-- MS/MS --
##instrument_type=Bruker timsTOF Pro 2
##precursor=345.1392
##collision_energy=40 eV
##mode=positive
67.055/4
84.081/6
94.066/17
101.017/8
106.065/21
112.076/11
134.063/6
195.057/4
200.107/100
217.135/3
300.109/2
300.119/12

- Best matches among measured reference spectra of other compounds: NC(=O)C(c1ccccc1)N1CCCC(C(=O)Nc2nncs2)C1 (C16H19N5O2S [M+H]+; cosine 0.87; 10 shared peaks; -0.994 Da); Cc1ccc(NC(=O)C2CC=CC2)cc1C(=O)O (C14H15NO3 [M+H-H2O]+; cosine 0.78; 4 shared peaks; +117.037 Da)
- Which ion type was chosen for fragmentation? [M+H]+
- Candidate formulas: C14H19ClF2N6 (-2.5 ppm), C17H20N4O2S (+3.6 ppm), C16H22ClFN2O3 (+4.7 ppm); 69 CHNOPSFCl formulas within 10 ppm
- Identify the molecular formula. C17H20N4O2S
- Key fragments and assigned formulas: 300.119 C16H18N3OS+, 200.107 C13H14NO+, 112.076 C6H10NO+, 106.065 C7H8N+, 94.066 C6H8N+
- In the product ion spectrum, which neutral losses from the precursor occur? CH3NO (formamide (or NH3 + CO)) to 300.119
- Which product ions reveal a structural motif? 84.081 = tetrahydropyridinium (piperidine type)
- Groups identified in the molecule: amide, tertiary amine, benzene ring, piperidine, thiazole
- Suggested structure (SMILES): NC(=O)C(c1ccccc1)N1CCCC(C(=O)Nc2nccs2)C1
